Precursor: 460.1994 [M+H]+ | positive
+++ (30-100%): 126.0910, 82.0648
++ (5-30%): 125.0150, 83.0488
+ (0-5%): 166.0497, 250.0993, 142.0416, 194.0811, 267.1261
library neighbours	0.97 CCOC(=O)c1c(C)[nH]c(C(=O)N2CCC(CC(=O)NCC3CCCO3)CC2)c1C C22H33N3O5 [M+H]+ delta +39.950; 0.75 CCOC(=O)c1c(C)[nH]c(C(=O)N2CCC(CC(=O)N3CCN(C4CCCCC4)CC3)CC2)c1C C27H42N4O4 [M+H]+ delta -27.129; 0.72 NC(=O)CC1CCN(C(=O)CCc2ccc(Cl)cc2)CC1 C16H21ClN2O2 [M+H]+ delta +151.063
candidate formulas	C24H30ClN3O4 (-0.8 ppm), C15H31F6N5S2 (-0.8 ppm), C19H33ClF3N3O2S (-2.8 ppm); 87 CHNOPSFCl formulas within 5 ppm
formula	C24H30ClN3O4
fragments	166.0497 C8H8NO3+; 126.0910 C7H12NO+; 125.0150 C7H6Cl+; 83.0488 C5H7O+; 82.0648 C5H8N+
smiles	CCOC(=O)c1c(C)[nH]c(C(=O)N2CCC(CC(=O)NCc3ccccc3Cl)CC2)c1C
instrument	Orbitrap ID-X
collision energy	NCE 60%
